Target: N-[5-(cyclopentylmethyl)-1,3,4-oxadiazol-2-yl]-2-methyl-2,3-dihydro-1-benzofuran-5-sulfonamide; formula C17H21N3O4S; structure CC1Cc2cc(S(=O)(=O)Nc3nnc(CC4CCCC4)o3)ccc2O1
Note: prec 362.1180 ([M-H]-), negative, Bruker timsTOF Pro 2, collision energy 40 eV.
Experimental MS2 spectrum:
103.969 3
133.066 8
165.091 3
173.073 2
197.028 41
237.034 100
CCS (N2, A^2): 190.2
